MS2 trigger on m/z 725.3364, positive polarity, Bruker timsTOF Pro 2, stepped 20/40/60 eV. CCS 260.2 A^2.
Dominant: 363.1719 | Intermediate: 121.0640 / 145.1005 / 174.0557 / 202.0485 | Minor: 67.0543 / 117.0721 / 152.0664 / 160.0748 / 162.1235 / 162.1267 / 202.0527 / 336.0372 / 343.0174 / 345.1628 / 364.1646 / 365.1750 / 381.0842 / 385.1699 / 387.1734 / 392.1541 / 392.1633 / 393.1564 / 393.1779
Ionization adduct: [2M+H]+
What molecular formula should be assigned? C22H22N2O3
Which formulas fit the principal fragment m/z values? 363.1719 C22H23N2O3+, 202.0485 C11H8NO3+, 174.0557 C10H8NO2+, 145.1005 C11H13+, 121.0640 C8H9O+
Rings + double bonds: 13
Elucidated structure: C1(=O)c2cc(C)ccc2C(=O)N1CC(=O)N1CCC(c2ccccc2)C1C
